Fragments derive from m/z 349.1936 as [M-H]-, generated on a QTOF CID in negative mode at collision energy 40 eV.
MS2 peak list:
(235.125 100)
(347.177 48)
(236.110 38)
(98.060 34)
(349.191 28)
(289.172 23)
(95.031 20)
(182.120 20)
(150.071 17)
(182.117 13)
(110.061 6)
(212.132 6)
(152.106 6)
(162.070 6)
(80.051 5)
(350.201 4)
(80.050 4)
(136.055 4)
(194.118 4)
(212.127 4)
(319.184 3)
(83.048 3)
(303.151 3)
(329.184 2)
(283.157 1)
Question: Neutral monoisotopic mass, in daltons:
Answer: 350.2006
Question: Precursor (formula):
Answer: C19H26FN2O3-
Question: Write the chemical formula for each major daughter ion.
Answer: 236.110 C13H15FNO2-, 235.125 C13H16FN2O-, 98.060 C5H8NO-
Question: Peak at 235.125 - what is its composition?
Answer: C13H16FN2O-
Question: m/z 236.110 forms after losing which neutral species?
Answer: C6H11NO
Question: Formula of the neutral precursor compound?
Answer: C19H27FN2O3
Question: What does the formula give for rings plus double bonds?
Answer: 7
Question: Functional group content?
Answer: amide, alcohol, tertiary amine, benzene ring, piperidine, aryl fluoride
Question: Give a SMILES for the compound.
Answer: O=C(NC1(CO)CCOCC1)C1CCCN(Cc2cccc(F)c2)C1
